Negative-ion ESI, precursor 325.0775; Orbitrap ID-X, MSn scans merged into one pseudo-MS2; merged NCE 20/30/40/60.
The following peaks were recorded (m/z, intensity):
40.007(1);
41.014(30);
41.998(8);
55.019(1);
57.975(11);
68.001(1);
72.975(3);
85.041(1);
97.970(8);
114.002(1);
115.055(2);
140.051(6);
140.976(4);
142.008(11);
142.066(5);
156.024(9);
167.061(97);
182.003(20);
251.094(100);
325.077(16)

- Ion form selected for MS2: [M-H]-
- From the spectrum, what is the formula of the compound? C16H14N4O2S
- What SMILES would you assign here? Cc1n[nH]c(SCC(=O)Nc2ccc3ccccc3c2)nc1=O
